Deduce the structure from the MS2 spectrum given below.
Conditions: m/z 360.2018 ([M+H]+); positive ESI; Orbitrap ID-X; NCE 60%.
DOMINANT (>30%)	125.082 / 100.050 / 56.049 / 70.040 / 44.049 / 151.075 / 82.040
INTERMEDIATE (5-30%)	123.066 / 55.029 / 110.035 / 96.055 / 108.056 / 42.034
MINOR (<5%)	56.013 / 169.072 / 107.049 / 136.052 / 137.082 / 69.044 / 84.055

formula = C18H25N5O3
smiles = COc1ccc(CC(C)CNC(=O)N2CCn3cnnc3C2)cc1OC
